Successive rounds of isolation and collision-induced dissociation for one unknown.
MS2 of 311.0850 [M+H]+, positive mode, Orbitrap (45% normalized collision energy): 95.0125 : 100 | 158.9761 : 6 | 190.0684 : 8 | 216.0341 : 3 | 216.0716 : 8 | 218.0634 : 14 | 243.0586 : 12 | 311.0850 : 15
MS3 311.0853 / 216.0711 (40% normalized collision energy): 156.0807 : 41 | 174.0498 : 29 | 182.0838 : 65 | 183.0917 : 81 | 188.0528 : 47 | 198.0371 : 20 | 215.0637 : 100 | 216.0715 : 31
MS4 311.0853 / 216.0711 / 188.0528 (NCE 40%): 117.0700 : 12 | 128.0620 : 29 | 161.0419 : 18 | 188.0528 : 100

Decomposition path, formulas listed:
C17H15N2O2S+, minus C5H3O2 gives C12H12N2S+, minus CH2N gives C11H10NS+
{"formula": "C17H14N2O2S", "smiles": "n1(C)c2c(sc1=NC(=O)c1ccco1)CCc1ccccc1-2"}
